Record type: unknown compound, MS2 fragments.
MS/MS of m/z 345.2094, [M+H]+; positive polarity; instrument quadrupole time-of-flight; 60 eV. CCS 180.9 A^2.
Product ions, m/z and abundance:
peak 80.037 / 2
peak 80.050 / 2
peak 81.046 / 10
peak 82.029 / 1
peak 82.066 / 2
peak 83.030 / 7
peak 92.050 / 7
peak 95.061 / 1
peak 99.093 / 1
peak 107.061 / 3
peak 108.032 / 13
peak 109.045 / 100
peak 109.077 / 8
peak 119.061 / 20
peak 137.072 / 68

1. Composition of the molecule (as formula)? C19H25FN4O
2. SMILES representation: CCCc1[nH]ncc1C(=O)N1CCCN(Cc2ccc(F)cc2)CC1
